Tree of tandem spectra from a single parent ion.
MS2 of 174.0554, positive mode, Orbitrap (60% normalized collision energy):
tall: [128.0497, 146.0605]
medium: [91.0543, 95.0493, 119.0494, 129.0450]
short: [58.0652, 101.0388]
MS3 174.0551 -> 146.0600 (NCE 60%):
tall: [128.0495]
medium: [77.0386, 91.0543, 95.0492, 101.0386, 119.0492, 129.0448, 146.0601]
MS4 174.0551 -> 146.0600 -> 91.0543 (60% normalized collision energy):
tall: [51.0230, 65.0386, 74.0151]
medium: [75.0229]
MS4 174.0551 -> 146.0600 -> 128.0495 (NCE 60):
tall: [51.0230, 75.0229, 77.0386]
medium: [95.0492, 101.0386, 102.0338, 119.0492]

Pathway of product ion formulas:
C10H8NO2+ -(CO)-> C9H8NO+ -(C2HNO)-> C7H7+
C10H8NO2+ -(CO)-> C9H8NO+ -(H2O)-> C9H6N+
Adduct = [M+H]+
Formula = C10H7NO2
Class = Quinolines and derivatives / Quinoline carboxylic acids
Smiles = O=C(O)c1ccc2ccccc2n1
Name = Quinoline-2-carboxylic acid
